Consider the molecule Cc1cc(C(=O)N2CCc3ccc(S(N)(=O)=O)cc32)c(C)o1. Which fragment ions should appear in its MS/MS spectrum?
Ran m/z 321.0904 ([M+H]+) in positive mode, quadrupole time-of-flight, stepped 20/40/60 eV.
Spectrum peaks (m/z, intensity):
321.092(17%)
304.064(5%)
240.103(86%)
225.079(3%)
225.034(5%)
222.092(10%)
212.108(17%)
210.091(3%)
204.082(4%)
198.092(38%)
184.111(3%)
170.097(11%)
169.087(3%)
156.081(3%)
145.053(4%)
144.045(4%)
123.045(100%)
117.058(3%)
116.050(3%)
81.034(9%)
